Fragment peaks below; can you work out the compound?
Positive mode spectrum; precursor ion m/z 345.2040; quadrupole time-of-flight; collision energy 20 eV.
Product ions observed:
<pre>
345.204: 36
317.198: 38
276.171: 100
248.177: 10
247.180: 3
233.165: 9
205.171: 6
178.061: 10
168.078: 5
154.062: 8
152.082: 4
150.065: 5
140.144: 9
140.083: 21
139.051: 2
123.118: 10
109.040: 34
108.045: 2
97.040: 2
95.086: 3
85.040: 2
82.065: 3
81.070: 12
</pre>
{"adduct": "[M+H]+", "formula": "C17H24N6O2", "smiles": "Cc1nnc(Cn2nnc(C(=O)NCCC3CC4CCC3C4)c2C)o1"}
